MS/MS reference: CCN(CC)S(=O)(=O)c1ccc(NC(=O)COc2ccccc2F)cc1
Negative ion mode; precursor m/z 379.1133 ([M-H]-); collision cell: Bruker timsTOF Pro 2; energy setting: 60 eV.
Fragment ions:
111.025 : 100 [C6H4FO-]
185.065 : 12
167.074 : 10
91.019 : 9 [C6H3O-]
166.066 : 5
201.060 : 4
210.055 : 3
195.069 : 3
Collision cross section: 194.1
